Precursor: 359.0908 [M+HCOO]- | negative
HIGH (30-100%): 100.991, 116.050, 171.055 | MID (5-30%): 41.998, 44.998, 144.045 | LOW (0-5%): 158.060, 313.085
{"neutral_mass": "314.0934", "formula": "C16H15ClN4O", "precursor_ion": "C17H16ClN4O3-", "fragments": "171.055 C10H7N2O-, 144.045 C9H6NO-, 116.050 C8H6N-, 100.991 C3H2ClN2-, 41.998 CNO-", "diagnostic_ions": "41.998 = cyanate", "smiles": "O=C(c1cc2ccccc2[nH]1)N1CC(Cn2cc(Cl)cn2)C1", "instrument": "Orbitrap ID-X", "collision_energy": "60% (normalized)"}
